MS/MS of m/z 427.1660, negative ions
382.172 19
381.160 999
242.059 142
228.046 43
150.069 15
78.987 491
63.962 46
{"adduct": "[M+HCOO]-", "neutral_mass": "382.1675", "candidate_formulas": "C17H26N4O4S (+0.8 ppm), C14H25ClF2N6O2 (-4.6 ppm), C14H27ClF4N2O3 (+8.3 ppm); 90 CHNOPSFCl formulas within 10 ppm", "formula": "C17H26N4O4S", "fragments": "381.160 C17H25N4O4S-; 242.059 C9H12N3O3S-; 78.987 CH3O2S-; 63.962 O2S-", "neutral_losses": "CH2O2 (formic acid from the adduct) to 381.160", "smiles": "CC1CCC(NC(=O)Cn2cnc3c(c2=O)CCN(S(C)(=O)=O)C3)CC1", "name": "2-{7-methanesulfonyl-4-oxo-3H,4H,5H,6H,7H,8H-pyrido[3,4-d]pyrimidin-3-yl}-N-(4-methylcyclohexyl)acetamide", "instrument": "Bruker timsTOF Pro 2", "collision_energy": "20/40/60 eV combined", "ccs": "202.6"}
